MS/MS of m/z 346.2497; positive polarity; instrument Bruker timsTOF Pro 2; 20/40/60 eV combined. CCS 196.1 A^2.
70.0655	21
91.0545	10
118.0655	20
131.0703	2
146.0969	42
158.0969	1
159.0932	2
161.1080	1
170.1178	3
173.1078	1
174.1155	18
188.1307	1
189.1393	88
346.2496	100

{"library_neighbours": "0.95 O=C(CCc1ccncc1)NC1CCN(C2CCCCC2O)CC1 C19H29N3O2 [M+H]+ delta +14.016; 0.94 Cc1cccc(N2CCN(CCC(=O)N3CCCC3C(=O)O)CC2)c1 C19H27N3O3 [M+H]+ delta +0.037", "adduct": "[M+H]+", "candidate_formulas": "C20H31N3O2 (+2.3 ppm), C19H36ClNO2 (-3.0 ppm), C10H29F2N9O2 (+3.5 ppm); 14 CHNOPSFCl formulas within 10 ppm", "formula": "C20H31N3O2", "groups": "amide; methoxy; tertiary amine; aniline nitrogen; benzene ring; piperidine; piperazine", "smiles": "COC1CCN(C(=O)CCN2CCN(c3cccc(C)c3)CC2)CC1"}
